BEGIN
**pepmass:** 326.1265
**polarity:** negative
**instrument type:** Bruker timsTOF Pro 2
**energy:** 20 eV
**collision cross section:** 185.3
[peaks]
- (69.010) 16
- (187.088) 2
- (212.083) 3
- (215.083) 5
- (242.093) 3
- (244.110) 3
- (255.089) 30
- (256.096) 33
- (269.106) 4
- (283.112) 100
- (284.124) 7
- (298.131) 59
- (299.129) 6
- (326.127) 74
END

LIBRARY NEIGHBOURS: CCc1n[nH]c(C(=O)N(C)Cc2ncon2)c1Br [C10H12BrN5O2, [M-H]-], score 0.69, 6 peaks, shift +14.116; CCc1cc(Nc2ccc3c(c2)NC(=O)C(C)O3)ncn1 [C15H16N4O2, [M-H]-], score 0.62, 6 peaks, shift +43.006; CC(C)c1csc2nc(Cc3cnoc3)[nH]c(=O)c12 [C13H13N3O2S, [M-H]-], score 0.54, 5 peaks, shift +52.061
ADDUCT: [M-H]-
NEUTRAL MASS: 327.1331
CANDIDATE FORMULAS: C16H17N5O3 (+1.9 ppm), C12H22FNO8 (+2.5 ppm), C10H19F2N5O5 (-5.0 ppm), C12H23ClFN3O4 (-7.1 ppm), C9H22N5O6P (+9.2 ppm); 41 CHNOPSFCl formulas within 10 ppm
FORMULA: C16H17N5O3
FRAGMENTS: 298.131 C15H16N5O2-, 242.093 C13H12N3O2-, 215.083 C12H11N2O2-, 69.010 C2HN2O-
SMILES: CN(Cc1ncon1)C(=O)c1ccc2c(c1)[nH]c(=O)n2CC1CC1
